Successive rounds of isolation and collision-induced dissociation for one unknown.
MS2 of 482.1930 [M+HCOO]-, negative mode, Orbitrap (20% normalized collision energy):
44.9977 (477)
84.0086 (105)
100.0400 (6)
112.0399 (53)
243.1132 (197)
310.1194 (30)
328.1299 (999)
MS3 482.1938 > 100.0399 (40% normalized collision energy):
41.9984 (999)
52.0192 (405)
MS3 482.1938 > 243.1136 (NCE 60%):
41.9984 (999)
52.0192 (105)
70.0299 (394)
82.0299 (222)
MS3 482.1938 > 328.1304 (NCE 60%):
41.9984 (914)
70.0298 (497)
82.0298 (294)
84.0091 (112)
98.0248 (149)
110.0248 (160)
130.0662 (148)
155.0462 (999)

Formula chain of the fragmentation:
C25H28N3O7- -(C21H22N2O5)-> C4H6NO2-
C25H28N3O7- -(C11H13NO5)-> C14H15N2O2-
C25H28N3O7- -(C8H10O3)-> C17H18N3O4-
FORMULA: C24H27N3O5
SMILES: c1ccccc1COC(=O)N1CC(O)CC1C(=O)NCC(=O)N1CCc2ccccc2C1
